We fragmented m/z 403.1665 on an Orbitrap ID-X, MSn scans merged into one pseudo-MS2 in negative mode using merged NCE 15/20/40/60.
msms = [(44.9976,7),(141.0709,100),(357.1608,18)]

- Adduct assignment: [M+HCOO]-
- what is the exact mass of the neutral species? 358.1681
- Formula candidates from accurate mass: C14H24FN6O2P (+0.2 ppm), C23H22N2O2 (+0.5 ppm), C15H23F5N2O2 (+0.9 ppm); 34 CHNOPSFCl formulas within 5 ppm
- Formula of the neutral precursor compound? C23H22N2O2
- Please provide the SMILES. O=C(Cc1cccc2ccccc12)Nc1cccc(N2CCCCC2=O)c1
